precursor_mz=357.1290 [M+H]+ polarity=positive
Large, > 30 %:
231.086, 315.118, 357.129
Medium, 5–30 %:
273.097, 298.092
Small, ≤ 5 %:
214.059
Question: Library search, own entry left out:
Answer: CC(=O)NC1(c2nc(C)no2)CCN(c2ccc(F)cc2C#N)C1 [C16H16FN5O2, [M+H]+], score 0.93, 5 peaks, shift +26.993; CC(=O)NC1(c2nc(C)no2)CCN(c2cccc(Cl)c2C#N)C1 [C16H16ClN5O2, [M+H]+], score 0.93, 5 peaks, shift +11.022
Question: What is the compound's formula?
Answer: C14H15F3N6O2
Question: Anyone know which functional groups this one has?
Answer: amide; pyrrolidine; pyrimidine; trifluoromethyl
Question: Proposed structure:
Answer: CC(=O)NC1(c2nc(C)no2)CCN(c2nccc(C(F)(F)F)n2)C1
Question: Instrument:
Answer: Bruker timsTOF Pro 2
Question: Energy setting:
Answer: 20 eV
Question: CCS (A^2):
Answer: 179.5
